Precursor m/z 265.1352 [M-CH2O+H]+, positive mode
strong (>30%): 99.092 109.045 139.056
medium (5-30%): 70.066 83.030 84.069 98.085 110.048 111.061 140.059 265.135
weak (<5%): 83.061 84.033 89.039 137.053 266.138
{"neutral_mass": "294.1380", "formula": "C15H19FN2O3", "fragments": "139.056 C8H8FO+; 109.045 C7H6F+; 99.092 C5H11N2+", "smiles": "COc1cc(F)cc(CNC(=O)C2CC(C)CC(=O)N2)c1", "instrument": "Bruker timsTOF Pro 2", "collision_energy": "stepped 20/40/60 eV", "ccs": "178.5"}
